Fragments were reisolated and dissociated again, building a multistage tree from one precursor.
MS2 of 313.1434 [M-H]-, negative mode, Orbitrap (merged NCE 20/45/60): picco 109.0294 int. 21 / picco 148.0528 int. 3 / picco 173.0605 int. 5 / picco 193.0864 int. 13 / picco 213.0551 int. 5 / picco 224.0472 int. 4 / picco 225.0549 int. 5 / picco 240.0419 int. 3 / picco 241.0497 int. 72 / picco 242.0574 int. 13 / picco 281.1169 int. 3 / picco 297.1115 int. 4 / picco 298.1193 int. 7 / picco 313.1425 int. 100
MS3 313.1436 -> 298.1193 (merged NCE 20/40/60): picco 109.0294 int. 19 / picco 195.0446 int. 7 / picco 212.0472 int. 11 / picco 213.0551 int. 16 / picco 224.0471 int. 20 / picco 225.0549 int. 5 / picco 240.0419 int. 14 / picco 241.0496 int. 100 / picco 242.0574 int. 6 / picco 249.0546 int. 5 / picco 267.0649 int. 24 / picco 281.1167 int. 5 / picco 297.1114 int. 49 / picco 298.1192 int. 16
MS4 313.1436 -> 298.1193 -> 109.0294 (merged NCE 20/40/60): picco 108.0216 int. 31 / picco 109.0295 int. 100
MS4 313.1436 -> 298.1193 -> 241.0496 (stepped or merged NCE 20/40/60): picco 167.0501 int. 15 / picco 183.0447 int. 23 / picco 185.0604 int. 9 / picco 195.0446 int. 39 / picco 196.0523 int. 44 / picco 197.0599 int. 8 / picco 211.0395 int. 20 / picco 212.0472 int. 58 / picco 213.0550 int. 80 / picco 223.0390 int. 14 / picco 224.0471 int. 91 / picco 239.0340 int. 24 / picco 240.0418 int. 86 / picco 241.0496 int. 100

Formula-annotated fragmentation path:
C19H21O4- -(CH3)-> C18H18O4- -(C12H13O2)-> C6H5O2-
C19H21O4- -(CH3)-> C18H18O4- -(C4H9)-> C14H9O4-
1. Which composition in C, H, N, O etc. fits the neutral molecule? C19H22O4
2. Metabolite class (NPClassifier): Shikimates and Phenylpropanoids / Lignans / Arylnaphthalene and aryltetralin lignans
3. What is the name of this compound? (+)-(7'S,8S,8'S)-3',4,4'-trihydroxy-5-methoxy-2,7'-cyclolignan
4. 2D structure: C1(C)Cc2cc(OC)c(O)cc2C(c2ccc(O)c(O)c2)C1C
